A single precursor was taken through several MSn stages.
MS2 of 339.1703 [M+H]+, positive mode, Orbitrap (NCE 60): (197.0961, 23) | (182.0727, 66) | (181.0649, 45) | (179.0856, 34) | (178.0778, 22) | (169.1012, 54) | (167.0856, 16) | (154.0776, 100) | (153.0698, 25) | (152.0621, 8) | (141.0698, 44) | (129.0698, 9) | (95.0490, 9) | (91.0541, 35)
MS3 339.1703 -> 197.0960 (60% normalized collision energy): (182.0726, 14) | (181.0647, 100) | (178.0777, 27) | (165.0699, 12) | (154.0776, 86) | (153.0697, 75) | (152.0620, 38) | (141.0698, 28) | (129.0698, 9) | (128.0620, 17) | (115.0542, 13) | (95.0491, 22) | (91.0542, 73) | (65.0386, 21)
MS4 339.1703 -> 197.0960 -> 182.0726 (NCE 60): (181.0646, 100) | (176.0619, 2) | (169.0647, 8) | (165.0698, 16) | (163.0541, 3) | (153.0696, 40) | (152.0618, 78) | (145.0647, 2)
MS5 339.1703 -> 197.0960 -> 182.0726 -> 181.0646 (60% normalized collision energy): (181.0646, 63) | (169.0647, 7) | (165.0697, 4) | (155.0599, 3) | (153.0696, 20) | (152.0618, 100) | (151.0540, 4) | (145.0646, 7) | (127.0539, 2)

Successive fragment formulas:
C20H23N2O3+ -(C6H10N2O2)-> C14H13O+ -(CH3)-> C13H10O+ -(H)-> C13H9O+
1. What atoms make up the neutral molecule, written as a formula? C20H22N2O3
2. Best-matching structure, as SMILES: Cc1ccc(Oc2ccccc2CNC(=O)C2CCNC(=O)C2)cc1
